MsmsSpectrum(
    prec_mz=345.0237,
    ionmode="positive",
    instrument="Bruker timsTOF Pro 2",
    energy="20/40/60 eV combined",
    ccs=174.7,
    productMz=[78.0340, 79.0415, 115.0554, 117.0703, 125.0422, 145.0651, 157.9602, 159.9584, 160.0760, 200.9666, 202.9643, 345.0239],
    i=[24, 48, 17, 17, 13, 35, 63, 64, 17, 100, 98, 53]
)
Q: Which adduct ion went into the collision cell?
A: [M+H]+
Q: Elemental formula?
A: C16H13BrN2O2
Q: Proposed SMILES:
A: CC(NC(=O)c1ccncc1Br)c1cc2ccccc2o1
